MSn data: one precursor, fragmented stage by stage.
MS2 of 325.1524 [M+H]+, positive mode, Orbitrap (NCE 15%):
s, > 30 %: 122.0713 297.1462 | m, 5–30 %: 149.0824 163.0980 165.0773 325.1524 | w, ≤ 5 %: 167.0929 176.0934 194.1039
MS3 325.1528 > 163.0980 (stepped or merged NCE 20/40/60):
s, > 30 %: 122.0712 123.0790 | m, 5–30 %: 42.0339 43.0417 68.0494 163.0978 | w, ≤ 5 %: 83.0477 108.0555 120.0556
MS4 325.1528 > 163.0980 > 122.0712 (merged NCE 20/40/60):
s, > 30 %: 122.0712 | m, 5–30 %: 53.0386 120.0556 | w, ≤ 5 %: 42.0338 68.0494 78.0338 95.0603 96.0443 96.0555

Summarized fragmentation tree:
C15H17N8O+ -(C7H6N4O)-> C8H11N4+ -(C2H3N)-> C6H8N3+
FORMULA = C15H16N8O
SMILES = O=C(Cn1nnc(-c2ccccc2)n1)NC1CCc2ncnn2C1
